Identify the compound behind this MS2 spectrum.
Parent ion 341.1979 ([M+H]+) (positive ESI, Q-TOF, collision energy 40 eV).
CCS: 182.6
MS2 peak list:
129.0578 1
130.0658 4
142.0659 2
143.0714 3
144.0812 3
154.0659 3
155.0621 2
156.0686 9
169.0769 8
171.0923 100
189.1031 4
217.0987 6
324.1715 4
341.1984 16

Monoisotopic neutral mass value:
340.1899
What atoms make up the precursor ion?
C19H25N4O2+
Annotate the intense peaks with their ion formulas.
324.1715 C19H22N3O2+; 171.0923 C11H11N2+; 169.0769 C11H9N2+; 156.0686 C10H8N2+; 130.0658 C9H8N+
Calculated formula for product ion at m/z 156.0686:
C10H8N2+
What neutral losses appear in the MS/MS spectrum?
H3N (ammonia) to 324.1715
Predicted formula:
C19H24N4O2
Ring/double-bond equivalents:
10
What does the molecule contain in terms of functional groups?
amide, aniline nitrogen, benzene ring, pyridine, piperidine
Structure, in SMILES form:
CN(C)c1cc(C(=O)N2CCC(CC(N)=O)CC2)nc2ccccc12
